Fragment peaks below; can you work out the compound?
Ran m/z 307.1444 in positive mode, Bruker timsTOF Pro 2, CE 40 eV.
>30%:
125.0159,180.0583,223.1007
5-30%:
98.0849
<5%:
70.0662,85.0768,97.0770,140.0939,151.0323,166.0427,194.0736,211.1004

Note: [M+H]+ assumed; M = 307.1444 - 1.0073 = 306.1371 Da.
Elemental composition C14H19ClN6 (+3.8 ppm, RDBE 8), picked from 32 formulas within 10 ppm.
Taking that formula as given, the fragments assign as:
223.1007 C12H16ClN2+, loss of C2H4N4
211.1004 C11H16ClN2+, loss of C3H4N4
180.0583 C10H11ClN+, loss of C4H9N5
151.0323 C9H8Cl+, loss of C5H12N6
125.0159 C7H6Cl+, loss of C7H14N6; chlorobenzyl
98.0849 C5H10N2+, loss of C9H10ClN4
97.0770 C5H9N2+, loss of C9H11ClN4
70.0662 C4H8N+, loss of C10H12ClN5
Bond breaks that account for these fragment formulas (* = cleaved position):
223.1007 *CN1CCN(Cc2cccc(Cl)c2)CC1
211.1004 *N1CCN(Cc2cccc(Cl)c2)CC1
125.0159 *Cc1cccc(Cl)c1
It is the C14H19ClN6 compound drawn as Cn1nnc(CN2CCN(Cc3cccc(Cl)c3)CC2)n1.
